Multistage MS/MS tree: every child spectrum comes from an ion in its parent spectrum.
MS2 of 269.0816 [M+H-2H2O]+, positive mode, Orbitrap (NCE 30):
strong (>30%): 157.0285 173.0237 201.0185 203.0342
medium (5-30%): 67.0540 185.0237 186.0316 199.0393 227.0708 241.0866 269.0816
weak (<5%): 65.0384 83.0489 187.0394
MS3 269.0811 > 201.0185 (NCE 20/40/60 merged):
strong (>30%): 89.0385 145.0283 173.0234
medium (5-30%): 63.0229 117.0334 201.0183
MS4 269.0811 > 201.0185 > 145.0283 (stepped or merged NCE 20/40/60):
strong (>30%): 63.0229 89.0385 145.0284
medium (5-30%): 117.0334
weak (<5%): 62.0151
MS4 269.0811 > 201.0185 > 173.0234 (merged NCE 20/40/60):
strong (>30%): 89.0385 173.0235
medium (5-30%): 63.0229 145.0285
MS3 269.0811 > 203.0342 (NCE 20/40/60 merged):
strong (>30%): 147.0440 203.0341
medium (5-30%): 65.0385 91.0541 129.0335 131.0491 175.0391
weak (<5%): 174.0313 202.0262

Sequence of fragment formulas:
C16H13O4+ -(C5H8)-> C11H5O4+ -(C2O2)-> C9H5O2+
C16H13O4+ -(C5H8)-> C11H5O4+ -(CO)-> C10H5O3+
C16H13O4+ -(C5H6)-> C11H7O4+
{"formula": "C16H16O6", "smiles": "CC(C)(O)C(O)COc1c2occc2cc2ccc(=O)oc12", "name": "Heraclenol"}
